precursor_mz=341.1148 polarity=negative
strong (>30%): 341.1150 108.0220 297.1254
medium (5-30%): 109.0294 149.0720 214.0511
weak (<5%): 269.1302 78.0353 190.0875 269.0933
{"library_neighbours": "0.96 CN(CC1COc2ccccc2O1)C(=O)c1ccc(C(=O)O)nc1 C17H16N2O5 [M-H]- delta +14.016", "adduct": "[M-H]-", "formula": "C18H18N2O5", "fragments": "297.1254 C17H17N2O3-, 214.0511 C12H8NO3-, 149.0720 C8H9N2O-, 109.0294 C6H5O2-, 108.0220 C6H4O2-", "neutral_losses": "CO2 (carbon dioxide) to 297.1254", "rdbe": "11", "smiles": "CCN(CC1COc2ccccc2O1)C(=O)c1ccc(C(=O)O)nc1", "instrument": "Bruker timsTOF Pro 2", "collision_energy": "20 eV", "ccs": "194.4"}
